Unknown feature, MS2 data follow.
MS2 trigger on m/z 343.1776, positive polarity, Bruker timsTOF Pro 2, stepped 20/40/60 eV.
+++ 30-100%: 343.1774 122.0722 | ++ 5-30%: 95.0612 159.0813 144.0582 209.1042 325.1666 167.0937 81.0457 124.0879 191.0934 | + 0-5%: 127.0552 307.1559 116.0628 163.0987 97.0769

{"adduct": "[M+H]+", "precursor_ion": "C18H23N4O3+", "formula": "C18H22N4O3", "smiles": "CNc1nc(C)cc(C(=O)N2CC(O)CC2c2cccc(OC)c2)n1"}
